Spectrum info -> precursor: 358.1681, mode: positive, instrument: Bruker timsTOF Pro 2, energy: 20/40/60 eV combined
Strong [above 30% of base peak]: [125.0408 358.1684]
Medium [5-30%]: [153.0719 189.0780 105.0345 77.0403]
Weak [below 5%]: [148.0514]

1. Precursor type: [M+H]+
2. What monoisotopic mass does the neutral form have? 357.1601
3. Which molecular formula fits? C18H20FN5O2
4. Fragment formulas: 153.0719 C9H10FO+; 125.0408 C7H6FO+
5. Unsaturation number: 11
6. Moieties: amide; benzene ring; pyrazole; aryl fluoride
7. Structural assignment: CCOc1ccc(CNC(=O)c2cn(C)nc2-c2cnn(C)c2)cc1F
8. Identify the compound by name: N-[(4-ethoxy-3-fluorophenyl)methyl]-1,1'-dimethyl-1H,1'H-[3,4'-bipyrazole]-4-carboxamide
